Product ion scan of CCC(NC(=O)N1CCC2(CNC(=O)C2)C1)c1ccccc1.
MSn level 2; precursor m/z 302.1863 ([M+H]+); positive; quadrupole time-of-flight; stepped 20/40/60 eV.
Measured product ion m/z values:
strong (>30%): 91.0545 167.0819
medium (5-30%): 113.0711 119.0859 124.0759 184.1086 302.1867
weak (<5%): 96.0810 112.0757 141.1025
Ion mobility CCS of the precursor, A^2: 178.2
